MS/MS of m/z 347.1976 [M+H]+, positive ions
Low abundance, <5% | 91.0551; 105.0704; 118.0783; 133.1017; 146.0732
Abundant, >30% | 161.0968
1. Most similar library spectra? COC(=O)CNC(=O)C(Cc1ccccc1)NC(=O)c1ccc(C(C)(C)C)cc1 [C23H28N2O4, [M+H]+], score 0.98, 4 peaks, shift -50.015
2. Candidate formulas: C12H23F5N6 (-0.3 ppm), C12H26N8O2S (+1.1 ppm), C19H32ClFS (+1.7 ppm), C19H26N2O4 (+3.1 ppm); 38 CHNOPSFCl formulas within 10 ppm
3. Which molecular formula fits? C19H26N2O4
4. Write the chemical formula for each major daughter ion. 161.0968 C11H13O+, 146.0732 C10H10O+
5. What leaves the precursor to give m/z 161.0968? C8H14N2O3
6. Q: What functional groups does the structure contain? lactone, amide, benzene ring
7. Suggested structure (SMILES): CC(C)(C)c1ccc(C(=O)NCC(=O)NC2C(=O)OCC2(C)C)cc1
8. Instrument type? Bruker timsTOF Pro 2
9. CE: 40 eV
10. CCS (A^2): 196.3
